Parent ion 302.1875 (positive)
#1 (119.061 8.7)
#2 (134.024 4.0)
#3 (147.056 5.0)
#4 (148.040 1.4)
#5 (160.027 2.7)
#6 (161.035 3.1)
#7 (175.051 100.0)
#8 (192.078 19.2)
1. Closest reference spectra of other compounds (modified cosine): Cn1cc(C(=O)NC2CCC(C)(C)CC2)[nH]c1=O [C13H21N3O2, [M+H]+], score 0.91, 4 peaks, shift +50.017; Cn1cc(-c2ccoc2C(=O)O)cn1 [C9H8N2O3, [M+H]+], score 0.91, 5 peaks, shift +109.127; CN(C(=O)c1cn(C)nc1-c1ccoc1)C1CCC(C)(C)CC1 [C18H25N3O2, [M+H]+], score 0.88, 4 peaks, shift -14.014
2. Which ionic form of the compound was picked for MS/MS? [M+H]+
3. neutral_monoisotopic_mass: 301.1790
4. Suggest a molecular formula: C17H23N3O2
5. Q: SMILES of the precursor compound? Cn1cc(-c2ccoc2C(=O)NC2CCCCC2(C)C)cn1
6. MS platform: Bruker timsTOF Pro 2
7. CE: 40 eV
